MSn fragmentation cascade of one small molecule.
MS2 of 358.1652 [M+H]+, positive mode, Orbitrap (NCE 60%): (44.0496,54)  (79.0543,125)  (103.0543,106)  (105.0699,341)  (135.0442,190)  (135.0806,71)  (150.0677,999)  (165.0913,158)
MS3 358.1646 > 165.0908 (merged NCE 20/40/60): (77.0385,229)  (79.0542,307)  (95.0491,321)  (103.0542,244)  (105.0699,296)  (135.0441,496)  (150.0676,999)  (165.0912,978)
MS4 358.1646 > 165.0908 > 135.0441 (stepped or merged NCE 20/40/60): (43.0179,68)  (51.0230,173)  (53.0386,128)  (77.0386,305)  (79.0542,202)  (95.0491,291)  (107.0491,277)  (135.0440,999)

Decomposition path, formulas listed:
C20H24NO5+ -(C10H11NO3)-> C10H13O2+ -(C2H6)-> C8H7O2+
formula	C20H23NO5
smiles	COc1ccc(OC)c(C(C)NC(=O)CCc2ccc(C(=O)O)cc2)c1
